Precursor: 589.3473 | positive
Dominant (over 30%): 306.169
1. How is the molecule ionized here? [2M+Na]+
2. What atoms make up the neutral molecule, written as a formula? C15H25NO4
3. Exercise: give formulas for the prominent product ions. 306.169 C15H25NNaO4+
4. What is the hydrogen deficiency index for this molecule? 4
5. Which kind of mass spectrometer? Bruker timsTOF Pro 2
6. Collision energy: 40 eV
7. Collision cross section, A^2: 246.7
